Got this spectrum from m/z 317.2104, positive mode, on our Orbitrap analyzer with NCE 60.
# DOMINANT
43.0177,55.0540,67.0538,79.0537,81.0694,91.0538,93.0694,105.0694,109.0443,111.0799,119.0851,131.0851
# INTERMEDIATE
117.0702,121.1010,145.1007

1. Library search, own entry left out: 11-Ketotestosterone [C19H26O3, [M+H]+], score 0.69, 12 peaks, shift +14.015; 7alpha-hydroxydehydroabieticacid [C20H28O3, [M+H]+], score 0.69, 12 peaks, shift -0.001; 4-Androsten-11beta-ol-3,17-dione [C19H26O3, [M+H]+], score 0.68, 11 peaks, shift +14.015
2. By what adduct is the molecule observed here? [M+H-H2O]+
3. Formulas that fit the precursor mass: C18H32F2OS (-1.5 ppm), C21H31FS (+1.9 ppm), C20H30O4 (-2.2 ppm), C13H27FN6O3 (+2.5 ppm), C11H24F2N10 (-5.0 ppm); 8 CHNOPSFCl formulas within 5 ppm
4. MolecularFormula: C20H30O4
5. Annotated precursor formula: C20H29O3+
6. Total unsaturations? 6
7. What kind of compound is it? Lipids and lipid-like molecules > Prenol lipids
8. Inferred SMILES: CC1=C(CCC2=CCOC2=O)C2(C)CCC(O)C(C)(CO)C2CC1
9. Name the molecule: Deoxyandrographolide
10. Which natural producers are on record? Andrographis paniculata
